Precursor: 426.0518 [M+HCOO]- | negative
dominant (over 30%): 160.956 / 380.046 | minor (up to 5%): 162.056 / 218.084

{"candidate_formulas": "C18H17Cl2NO4 (+0.4 ppm), C8H15Cl2F2N7O4 (+1.4 ppm), C15H18Cl2FNO5 (-2.6 ppm), C8H18Cl2FN7O3S (-4.4 ppm); 162 CHNOPSFCl formulas within 10 ppm", "formula": "C18H17Cl2NO4", "fragments": "380.046 C18H16Cl2NO4-, 218.084 C12H12NO3-, 160.956 C6H3Cl2O-", "rdbe": "10", "smiles": "O=C1CCc2ccc(OCC(O)COc3c(Cl)cccc3Cl)cc2N1", "instrument": "Bruker timsTOF Pro 2", "collision_energy": "stepped 20/40/60 eV", "ccs": "192.0"}
